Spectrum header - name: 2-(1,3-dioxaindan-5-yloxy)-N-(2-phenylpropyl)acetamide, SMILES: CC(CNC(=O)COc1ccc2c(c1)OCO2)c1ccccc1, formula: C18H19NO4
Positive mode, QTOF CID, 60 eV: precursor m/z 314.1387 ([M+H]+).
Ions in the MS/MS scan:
91.0546 : 100
137.0239 : 53
117.0701 : 21
121.0289 : 9
65.0387 : 7
77.0386 : 5
72.0442 : 5
93.0338 : 4
115.0546 : 4
103.0544 : 4
105.0704 : 3
151.0392 : 3
123.0445 : 3
78.0465 : 3
81.0336 : 2
109.0281 : 2
Ion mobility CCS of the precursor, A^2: 176.9
